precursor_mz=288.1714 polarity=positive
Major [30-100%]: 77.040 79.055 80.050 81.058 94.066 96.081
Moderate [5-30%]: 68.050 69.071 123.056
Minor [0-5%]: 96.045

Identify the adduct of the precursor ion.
[M+H-H2O]+
Give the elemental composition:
C16H23N3O3
Structural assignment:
O=c1oc2ccccc2n1CCCN1CCN(CCO)CC1
Which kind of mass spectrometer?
Bruker timsTOF Pro 2
Which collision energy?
60 eV
CCS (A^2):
179.4
